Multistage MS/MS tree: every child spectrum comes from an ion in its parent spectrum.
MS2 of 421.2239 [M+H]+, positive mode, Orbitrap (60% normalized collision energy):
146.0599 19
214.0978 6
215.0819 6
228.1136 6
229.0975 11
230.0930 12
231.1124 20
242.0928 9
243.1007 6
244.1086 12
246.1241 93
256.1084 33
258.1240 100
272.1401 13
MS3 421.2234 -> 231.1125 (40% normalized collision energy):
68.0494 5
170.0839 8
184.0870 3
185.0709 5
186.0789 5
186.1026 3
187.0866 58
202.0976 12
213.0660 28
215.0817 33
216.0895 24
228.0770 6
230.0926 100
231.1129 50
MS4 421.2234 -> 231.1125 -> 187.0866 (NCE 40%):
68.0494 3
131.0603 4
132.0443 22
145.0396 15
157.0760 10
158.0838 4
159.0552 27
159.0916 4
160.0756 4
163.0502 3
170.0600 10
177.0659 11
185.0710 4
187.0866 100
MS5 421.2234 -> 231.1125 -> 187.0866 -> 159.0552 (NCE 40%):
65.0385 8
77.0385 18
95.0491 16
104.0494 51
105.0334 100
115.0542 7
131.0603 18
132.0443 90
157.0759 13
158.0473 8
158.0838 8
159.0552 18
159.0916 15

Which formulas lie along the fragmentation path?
C24H29N4O3+ -(C11H14N2O)-> C13H15N2O2+ -(C2H4O)-> C11H11N2O+ -(C2H4)-> C9H7N2O+
{"formula": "C24H28N4O3", "class": "Organoheterocyclic compounds > Diazinanes > Piperazines", "smiles": "COc1cc2nc(C3CC3)nc(N3CCN(c4ccccc4OC)CC3)c2cc1OC"}
